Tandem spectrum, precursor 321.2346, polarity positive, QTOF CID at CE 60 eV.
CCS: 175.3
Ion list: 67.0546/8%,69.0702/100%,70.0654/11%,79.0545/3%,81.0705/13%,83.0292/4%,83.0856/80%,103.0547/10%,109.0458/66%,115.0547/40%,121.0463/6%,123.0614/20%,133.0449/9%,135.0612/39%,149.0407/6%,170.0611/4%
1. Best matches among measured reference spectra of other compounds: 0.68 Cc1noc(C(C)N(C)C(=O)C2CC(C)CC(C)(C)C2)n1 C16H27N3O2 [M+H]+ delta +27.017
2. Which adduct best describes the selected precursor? [M+H]+
3. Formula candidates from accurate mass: C16H30F2N2O2 (-0.7 ppm), C19H29FN2O (+2.9 ppm), C16H33FN2OS (-7.6 ppm), C14H32N4O2S (+8.5 ppm); 12 CHNOPSFCl formulas within 10 ppm
4. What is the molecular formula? C19H29FN2O
5. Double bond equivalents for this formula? 6
6. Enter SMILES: CC(C)C1CCC(NCC(Cc2ccc(F)cc2)C(N)=O)CC1
